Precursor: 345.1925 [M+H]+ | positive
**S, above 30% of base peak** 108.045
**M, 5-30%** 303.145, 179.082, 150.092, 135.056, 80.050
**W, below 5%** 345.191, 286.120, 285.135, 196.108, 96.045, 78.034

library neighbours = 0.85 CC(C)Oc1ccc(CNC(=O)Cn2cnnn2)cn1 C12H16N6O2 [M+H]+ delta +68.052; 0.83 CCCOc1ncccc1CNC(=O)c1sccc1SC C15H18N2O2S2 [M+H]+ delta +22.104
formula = C18H24N4O3
fragments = 303.145 C15H19N4O3+, 179.082 C9H11N2O2+, 150.092 C9H12NO+, 108.045 C6H6NO+, 80.050 C5H6N+
neutral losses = C3H6 (propene) to 303.145
smiles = CC(C)Oc1ncccc1CNC(=O)c1n[nH]c2c1CC(C)OC2C
instrument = Bruker timsTOF Pro 2
collision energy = stepped 20/40/60 eV
ccs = 185.3
